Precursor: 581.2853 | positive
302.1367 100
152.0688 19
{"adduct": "[2M+Na]+", "neutral_mass": "279.1471", "formula": "C15H21NO4", "fragments": "302.1367 C15H21NNaO4+, 152.0688 C6H11NNaO2+", "groups": "carboxylic acid; amide; methoxy; benzene ring", "smiles": "COCCN(CCC(=O)O)C(=O)c1cc(C)cc(C)c1", "instrument": "Bruker timsTOF Pro 2", "collision_energy": "40 eV", "ccs": "240.1"}
